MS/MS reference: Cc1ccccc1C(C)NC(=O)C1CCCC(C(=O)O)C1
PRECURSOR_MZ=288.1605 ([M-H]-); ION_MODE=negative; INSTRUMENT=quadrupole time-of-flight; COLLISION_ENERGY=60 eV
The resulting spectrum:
dominant (>30%):
126.0928 [C7H12NO-]
intermediate (5-30%):
91.0551 [C7H7-]	106.0660 [C7H8N-]	107.0520 [C7H7O-]	152.0718 [C8H10NO2-]
minor (<5%):
109.0646 [C7H9O-]
